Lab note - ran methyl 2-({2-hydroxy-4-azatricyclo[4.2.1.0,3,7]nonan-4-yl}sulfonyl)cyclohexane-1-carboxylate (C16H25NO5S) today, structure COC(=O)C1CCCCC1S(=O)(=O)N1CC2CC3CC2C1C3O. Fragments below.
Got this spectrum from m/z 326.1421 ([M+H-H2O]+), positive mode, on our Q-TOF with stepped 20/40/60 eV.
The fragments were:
[81.070, 100] (C6H9+), [141.092, 31] (C8H13O2+), [122.096, 22] (C8H12N+), [122.099, 21], [186.058, 15] (C8H12NO2S+), [187.059, 8], [294.116, 8] (C15H20NO3S+), [77.039, 8] (C6H5+), [130.062, 7], [186.064, 7], [79.054, 7] (C6H7+), [121.087, 7], [205.056, 7] (C11H11NOS+), [109.064, 7] (C7H9O+), [109.101, 6] (C8H13+), [186.054, 6], [109.067, 5], [110.065, 5], [262.179, 5], [326.145, 5]
Ion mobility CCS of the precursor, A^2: 166.6
